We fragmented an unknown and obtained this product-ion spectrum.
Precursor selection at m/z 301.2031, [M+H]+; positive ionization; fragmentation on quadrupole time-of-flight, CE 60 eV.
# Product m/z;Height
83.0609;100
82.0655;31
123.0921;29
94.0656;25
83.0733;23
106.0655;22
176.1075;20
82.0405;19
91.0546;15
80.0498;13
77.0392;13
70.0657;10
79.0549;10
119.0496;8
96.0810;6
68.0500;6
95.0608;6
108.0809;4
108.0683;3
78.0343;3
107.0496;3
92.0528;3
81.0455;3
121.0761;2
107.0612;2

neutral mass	300.1950
precursor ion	C17H25N4O+
fragments	176.1075 C11H14NO+, 123.0921 C7H11N2+, 106.0655 C7H8N+, 83.0733 C5H9N+, 82.0655 C5H8N+
diagnostic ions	77.0392 = phenyl, 70.0657 = pyrrolinium (proline/pyrrolidine immonium)
formula	C17H24N4O
rdbe	8
groups	tertiary amine, benzene ring, pyrrolidine
smiles	CC(C)(C)n1cc(CN2CCC(Oc3ccccc3)C2)nn1
